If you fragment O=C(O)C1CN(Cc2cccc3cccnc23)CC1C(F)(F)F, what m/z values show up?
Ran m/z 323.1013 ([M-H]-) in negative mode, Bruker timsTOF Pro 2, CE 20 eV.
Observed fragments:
{"mz": [323.1013, 219.0924, 239.0990, 303.0947, 255.0945, 142.0667, 112.0190, 89.0202, 259.1068], "h": [100, 57, 40, 33, 7, 5, 3, 2, 2]}
CCS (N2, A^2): 196.8
